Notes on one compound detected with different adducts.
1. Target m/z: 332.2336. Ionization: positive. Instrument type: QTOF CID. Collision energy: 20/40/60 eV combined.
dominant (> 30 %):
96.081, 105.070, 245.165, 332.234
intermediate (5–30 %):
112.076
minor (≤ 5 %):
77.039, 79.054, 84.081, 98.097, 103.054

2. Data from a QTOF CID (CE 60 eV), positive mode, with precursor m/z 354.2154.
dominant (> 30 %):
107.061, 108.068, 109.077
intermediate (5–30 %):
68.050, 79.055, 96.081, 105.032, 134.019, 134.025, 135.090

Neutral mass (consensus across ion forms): 331.2263 from 332.2336 as [M+H]+; 331.2262 from 354.2154 as [M+Na]+
{"formula": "C19H29N3O2", "fragments": "from the [M+H]+ precursor, 245.165 C15H21N2O+; 112.076 C6H10NO+; 105.070 C8H9+; 96.081 C6H10N+; 77.039 C6H5+", "smiles": "Cc1cccc(CNC(=O)CN2CCCC(N3CCOCC3)C2)c1"}
